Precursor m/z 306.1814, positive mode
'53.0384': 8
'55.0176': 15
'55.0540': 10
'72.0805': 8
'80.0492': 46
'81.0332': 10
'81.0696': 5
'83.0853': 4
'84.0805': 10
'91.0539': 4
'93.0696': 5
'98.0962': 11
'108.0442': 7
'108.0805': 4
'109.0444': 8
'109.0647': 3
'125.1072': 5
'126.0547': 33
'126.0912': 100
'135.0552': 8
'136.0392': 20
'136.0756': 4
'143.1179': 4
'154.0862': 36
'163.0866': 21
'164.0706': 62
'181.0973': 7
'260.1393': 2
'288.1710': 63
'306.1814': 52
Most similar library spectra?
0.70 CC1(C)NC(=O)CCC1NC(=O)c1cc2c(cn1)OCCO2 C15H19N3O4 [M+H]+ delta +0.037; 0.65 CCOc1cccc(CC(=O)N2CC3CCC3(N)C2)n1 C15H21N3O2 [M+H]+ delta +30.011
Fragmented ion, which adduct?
[M+H]+
What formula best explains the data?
C16H23N3O3
Suggested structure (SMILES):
CCOc1cccc(CC(=O)NC2CCC(=O)NC2(C)C)n1
Instrument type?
Orbitrap ID-X
CE:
merged NCE 20/30/60
